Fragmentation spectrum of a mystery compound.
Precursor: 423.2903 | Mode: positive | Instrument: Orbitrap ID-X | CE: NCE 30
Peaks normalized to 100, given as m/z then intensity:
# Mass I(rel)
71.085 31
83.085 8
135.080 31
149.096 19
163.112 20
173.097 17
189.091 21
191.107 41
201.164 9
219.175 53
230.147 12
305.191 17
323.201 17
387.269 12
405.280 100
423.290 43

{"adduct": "[M+H-2H2O]+", "fragments": "405.280 C28H37O2+, 219.175 C15H23O+, 191.107 C12H15O2+", "neutral_losses": "H2O (water) to 405.280", "formula": "C28H42O5", "rdbe": "8", "groups": "ketone, alcohol, steroid-type tetracycle", "smiles": "CC(C)C(C)C(O)C1CC23CC(=O)C4(O)C(=C2CCC3C1C)C=CC1(O)CC(O)CCC14C", "name": "3,5,9,23-Tetrahydroxy-18,22-cycloergosta-6,8(14)-dien-11-one", "main_family": "Trichocomaceae"}
